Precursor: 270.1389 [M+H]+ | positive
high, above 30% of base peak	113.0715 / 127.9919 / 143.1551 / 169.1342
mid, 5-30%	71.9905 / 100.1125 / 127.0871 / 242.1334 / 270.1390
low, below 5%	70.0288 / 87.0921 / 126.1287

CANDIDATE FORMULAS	C12H25Cl2NO (+1.1 ppm), C11H19N5OS (+2.2 ppm), C10H21ClFN3O2 (+3.7 ppm), C9H24N3O2PS (-3.9 ppm); 15 CHNOPSFCl formulas within 10 ppm
FORMULA	C11H19N5OS
FRAGMENTS	143.1551 C8H19N2+; 127.9919 C3H2N3OS+; 113.0715 C5H9N2O+
GROUPS	tertiary amine; urea; piperazine
SMILES	C1CN(C(=O)Nc2cnns2)C(C(C)C)CN1C
INSTRUMENT	Bruker timsTOF Pro 2
COLLISION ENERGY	stepped 20/40/60 eV
CCS	165.0
